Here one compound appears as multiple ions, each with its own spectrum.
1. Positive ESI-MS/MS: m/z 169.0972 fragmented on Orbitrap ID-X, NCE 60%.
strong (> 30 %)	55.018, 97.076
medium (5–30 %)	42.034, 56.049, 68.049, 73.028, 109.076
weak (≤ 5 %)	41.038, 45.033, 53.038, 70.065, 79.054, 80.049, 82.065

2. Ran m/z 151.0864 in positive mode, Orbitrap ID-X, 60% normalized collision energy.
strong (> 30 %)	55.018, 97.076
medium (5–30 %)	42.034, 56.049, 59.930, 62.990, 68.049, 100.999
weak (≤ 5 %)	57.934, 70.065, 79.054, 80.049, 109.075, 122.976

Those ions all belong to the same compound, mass 168.0899 from 169.0972 as [M+H]+, 168.0897 from 151.0864 as [M+H-H2O]+.
Proposed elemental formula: C8H12N2O2. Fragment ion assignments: from the [M+H-H2O]+ precursor, 109.075 C6H9N2+, 97.076 C5H9N2+, 80.049 C5H6N+, 55.018 C3H3O+. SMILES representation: C(Cn1nc(C)cc1C)C(=O)O. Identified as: 3-(3,5-dimethyl-1H-pyrazol-1-yl)propanoic acid.
